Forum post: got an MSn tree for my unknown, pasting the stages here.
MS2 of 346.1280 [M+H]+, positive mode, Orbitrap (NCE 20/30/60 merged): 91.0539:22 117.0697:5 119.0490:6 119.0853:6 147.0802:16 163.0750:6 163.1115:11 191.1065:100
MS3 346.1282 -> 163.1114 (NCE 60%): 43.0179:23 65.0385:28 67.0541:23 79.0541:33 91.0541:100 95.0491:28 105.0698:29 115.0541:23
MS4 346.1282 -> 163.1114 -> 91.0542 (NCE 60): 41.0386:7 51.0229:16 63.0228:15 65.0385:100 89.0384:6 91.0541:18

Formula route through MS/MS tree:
C18H20NO6+ -(C7H5NO5)-> C11H15O+ -(C4H8O)-> C7H7+
{"formula": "C18H19NO6", "smiles": "CCOc1cc2c(cc1CNC(=O)c1ccc(C(=O)O)o1)OC(C)C2", "name": "5-{[(5-ethoxy-2-methyl-2,3-dihydro-1-benzofuran-6-yl)methyl]carbamoyl}furan-2-carboxylic acid"}
